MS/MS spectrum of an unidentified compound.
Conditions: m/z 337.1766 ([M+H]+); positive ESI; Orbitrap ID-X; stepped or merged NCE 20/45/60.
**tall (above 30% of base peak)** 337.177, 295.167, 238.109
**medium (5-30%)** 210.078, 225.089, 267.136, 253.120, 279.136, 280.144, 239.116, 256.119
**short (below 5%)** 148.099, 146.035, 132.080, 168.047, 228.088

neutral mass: 336.1699
precursor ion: C18H21N6O+
fragments: 295.167 C16H19N6+, 238.109 C13H12N5+, 210.078 C11H8N5+
neutral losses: C2H2O (ketene) to 295.167
formula: C18H20N6O
rdbe: 12
groups: amide, aniline nitrogen, benzene ring, imidazole, pyrimidine
smiles: CCn1cnc2c(Nc3ccc(N(C(C)=O)C4CC4)cc3)ncnc21
